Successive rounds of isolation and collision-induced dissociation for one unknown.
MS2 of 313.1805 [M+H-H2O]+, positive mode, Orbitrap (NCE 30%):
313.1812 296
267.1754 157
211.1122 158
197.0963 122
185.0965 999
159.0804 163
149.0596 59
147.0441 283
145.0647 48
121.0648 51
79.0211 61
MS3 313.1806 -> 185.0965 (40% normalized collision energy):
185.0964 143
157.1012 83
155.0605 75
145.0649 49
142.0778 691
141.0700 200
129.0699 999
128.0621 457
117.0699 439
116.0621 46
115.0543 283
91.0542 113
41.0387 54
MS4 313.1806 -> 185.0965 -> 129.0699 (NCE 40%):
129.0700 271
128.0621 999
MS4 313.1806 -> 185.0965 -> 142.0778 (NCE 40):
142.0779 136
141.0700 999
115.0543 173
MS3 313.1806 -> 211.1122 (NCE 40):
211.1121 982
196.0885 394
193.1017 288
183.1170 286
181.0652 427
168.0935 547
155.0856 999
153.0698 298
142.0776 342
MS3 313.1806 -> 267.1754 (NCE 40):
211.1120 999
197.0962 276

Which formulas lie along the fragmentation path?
C20H25O3+ -(C7H12O2)-> C13H13O+ -(C3H4O)-> C10H9+
C20H25O3+ -(C7H12O2)-> C13H13O+ -(C2H3O)-> C11H10+
C20H25O3+ -(C5H10O2)-> C15H15O+
C20H25O3+ -(CH2O2)-> C19H23O+
Q: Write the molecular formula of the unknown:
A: C20H26O4
Q: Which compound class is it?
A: Prenol lipids / Diterpenoids
Q: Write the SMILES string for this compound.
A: CC(C)(O)c1ccc2c(c1)C(=O)CC1C(C)(C(=O)O)CCCC21C
Q: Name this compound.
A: 15-Hydroxy-7-oxodehydroabietic acid
